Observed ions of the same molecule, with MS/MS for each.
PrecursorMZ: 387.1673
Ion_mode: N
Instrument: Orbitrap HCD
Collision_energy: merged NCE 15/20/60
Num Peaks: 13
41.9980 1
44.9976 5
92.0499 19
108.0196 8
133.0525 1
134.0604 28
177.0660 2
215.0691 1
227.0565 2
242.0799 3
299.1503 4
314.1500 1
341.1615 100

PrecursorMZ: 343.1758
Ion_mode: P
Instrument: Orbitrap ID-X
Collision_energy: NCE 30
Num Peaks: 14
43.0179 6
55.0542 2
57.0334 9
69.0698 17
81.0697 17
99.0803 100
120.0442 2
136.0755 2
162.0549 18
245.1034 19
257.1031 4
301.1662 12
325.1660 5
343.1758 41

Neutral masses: 342.1691 from 387.1673 as [M+HCOO]-; 342.1685 from 343.1758 as [M+H]+.
Question: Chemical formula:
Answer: C18H22N4O3
Question: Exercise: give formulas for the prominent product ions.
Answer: from the [M+H]+ precursor, 245.1034 C12H13N4O2+, 162.0549 C9H8NO2+, 99.0803 C6H11O+, 81.0697 C6H9+, 69.0698 C5H9+
Question: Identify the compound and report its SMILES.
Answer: CC(=O)Nc1ccc(C(=O)Nc2cnn(CC3CCOCC3)c2)cc1
